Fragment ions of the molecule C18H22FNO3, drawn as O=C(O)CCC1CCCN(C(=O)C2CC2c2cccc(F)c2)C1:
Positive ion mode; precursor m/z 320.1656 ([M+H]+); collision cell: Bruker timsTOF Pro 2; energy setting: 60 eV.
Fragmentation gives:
strong (>30%): 96.081 [C6H10N+] 109.046 [C7H6F+] 115.055 [C9H7+] 125.040 133.046 [C9H6F+] 135.061 [C9H8F+] 145.045 [C10H6F+]
medium (5-30%): 123.062 [C8H8F+] 140.106 [C8H14NO+] 162.047 173.050
weak (<5%): 77.039 79.055 [C6H7+] 89.039 99.023 [C8H3+] 101.040 116.068 132.081 [C9H10N+] 146.055 [C10H7F+] 151.078
CCS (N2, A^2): 175.7
